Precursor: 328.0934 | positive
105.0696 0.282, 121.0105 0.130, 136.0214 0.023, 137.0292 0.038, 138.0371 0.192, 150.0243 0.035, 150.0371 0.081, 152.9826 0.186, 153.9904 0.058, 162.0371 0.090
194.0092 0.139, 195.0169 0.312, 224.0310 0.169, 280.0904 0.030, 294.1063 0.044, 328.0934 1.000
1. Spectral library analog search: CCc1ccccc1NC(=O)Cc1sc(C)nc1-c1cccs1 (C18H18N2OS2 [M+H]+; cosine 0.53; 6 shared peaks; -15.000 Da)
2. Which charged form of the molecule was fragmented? [M+H]+
3. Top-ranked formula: C17H17N3S2
4. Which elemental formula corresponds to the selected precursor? C17H18N3S2+
5. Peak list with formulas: 224.0310 C9H10N3S2+; 121.0105 C7H5S+; 105.0696 C8H9+
6. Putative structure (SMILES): c1ccc(C)c(CSc2ccc(-c3sc(C)nc3C)nn2)c1
7. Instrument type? Orbitrap ID-X
8. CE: stepped or merged NCE 20/45/60
